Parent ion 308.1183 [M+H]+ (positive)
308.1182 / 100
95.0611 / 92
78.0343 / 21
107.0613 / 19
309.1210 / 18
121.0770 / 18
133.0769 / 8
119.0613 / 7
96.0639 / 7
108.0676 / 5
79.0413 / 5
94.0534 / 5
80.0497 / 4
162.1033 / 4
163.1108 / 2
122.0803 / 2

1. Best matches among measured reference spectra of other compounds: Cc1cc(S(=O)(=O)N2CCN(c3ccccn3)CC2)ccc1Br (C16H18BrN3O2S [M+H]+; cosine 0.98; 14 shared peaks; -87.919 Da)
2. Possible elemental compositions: C8H20F3N5S2 (-0.6 ppm), C10H18FN5O3S (-1.4 ppm), C14H23Cl2NO2 (+1.4 ppm), C13H17N5O2S (+2.4 ppm), C11H19FN3O4P (+4.2 ppm); 39 CHNOPSFCl formulas within 10 ppm
3. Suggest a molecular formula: C13H17N5O2S
4. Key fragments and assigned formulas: 133.0769 C8H9N2+, 121.0770 C7H9N2+, 107.0613 C6H7N2+, 95.0611 C5H7N2+, 78.0343 C5H4N+
5. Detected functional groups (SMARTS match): sulfonamide; pyridine; piperazine; pyrazole
6. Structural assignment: Cn1nccc1S(=O)(=O)N1CCN(c2ccccn2)CC1
7. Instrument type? Bruker timsTOF Pro 2
8. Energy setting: 20/40/60 eV combined
9. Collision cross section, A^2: 165.3
